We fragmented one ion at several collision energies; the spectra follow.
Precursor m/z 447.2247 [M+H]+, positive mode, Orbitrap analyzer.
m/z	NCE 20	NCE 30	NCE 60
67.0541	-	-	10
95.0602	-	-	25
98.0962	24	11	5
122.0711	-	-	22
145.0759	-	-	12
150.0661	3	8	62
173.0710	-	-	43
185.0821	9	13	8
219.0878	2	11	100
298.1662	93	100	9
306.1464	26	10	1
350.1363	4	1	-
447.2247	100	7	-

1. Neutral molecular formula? C23H26N8O2
2. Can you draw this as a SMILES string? Cc1cn2nc(OCC3CCN(C(=O)c4ccc(-n5nc(C)cc5C)nn4)CC3)ccc2n1
